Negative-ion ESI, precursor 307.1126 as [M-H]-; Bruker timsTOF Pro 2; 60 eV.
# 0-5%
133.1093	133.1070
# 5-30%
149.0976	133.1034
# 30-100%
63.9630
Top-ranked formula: C15H20N2O3S
Elucidated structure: Cc1cc(C)c(C)c(S(=O)(=O)Nc2c(C)noc2C)c1C
